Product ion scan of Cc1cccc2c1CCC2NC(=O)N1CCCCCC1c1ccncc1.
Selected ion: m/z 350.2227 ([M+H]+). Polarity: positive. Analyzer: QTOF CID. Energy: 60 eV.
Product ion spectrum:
# Intense, >30%
91.0548,131.0865,175.1240
# Moderate, 5-30%
80.0501,93.0577,96.0817,106.0659,115.0552,116.0629,121.0773,129.0709,130.0681,147.0946
# Faint, <5%
118.0661,119.0735,128.0627,146.0976,158.0978
